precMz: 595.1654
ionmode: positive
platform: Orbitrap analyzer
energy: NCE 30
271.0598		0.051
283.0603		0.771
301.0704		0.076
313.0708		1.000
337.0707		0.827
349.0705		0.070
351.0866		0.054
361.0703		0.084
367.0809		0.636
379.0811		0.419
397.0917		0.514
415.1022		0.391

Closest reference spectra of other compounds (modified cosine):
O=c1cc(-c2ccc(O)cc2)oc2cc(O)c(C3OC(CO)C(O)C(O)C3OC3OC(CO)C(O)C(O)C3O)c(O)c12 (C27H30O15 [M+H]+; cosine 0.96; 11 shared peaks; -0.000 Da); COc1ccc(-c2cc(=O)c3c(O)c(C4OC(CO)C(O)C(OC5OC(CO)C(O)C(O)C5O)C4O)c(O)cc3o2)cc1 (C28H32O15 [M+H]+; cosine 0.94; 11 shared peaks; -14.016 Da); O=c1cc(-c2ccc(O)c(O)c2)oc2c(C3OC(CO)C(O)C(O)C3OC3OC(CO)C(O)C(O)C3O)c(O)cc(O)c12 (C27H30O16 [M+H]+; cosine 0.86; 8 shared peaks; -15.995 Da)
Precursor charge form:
[M+H]+
Molecular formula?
C27H30O15
Which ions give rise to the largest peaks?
337.0707 C19H13O6+; 313.0708 C17H13O6+; 283.0603 C16H11O5+
Assign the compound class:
Flavonoids
Present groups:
phenol; alcohol; glycoside; benzene ring
Can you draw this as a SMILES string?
C(O)C1OC(c2c(OC3OC(CO)C(O)C(O)C3O)cc3oc(-c4ccc(O)cc4)cc(=O)c3c2O)C(O)C(O)C1O
Which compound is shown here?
Saponarin
